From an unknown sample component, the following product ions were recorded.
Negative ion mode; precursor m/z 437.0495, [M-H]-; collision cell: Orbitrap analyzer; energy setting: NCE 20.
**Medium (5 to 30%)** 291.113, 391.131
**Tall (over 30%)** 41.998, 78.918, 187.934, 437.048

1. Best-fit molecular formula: C22H19BrN2O3
2. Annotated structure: COc1ccc(C(CNC(=O)c2ccc(Br)o2)c2c[nH]c3ccccc23)cc1
